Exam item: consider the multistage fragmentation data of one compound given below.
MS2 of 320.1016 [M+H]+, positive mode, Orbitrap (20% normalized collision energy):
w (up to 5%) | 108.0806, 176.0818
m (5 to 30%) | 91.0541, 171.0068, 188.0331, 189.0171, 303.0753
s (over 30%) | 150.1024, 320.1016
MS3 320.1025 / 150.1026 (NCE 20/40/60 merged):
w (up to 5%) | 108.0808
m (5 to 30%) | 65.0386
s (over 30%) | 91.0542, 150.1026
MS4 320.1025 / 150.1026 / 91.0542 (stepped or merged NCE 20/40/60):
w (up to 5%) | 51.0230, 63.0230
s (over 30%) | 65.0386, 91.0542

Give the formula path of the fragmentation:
C13H15ClN7O+, minus C5H3ClN4O gives C8H12N3+, minus CH5N3 gives C7H7+
{"formula": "C13H14ClN7O", "smiles": "n1c(N)c(Cl)nc(C(=O)NC(N)=NCc2ccccc2)c1N", "name": "Benzamil"}
